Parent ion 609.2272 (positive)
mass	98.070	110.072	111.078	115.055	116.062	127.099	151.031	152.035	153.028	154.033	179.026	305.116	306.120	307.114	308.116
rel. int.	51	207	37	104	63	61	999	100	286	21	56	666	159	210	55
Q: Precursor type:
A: [2M+H]+
Q: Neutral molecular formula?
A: C15H17ClN4O
Q: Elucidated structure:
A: Cc1nnc(CNC(=O)C2(c3ccc(Cl)cc3)CC2)n1C
Q: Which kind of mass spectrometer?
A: Bruker timsTOF Pro 2
Q: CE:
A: 60 eV
Q: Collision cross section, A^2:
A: 227.5
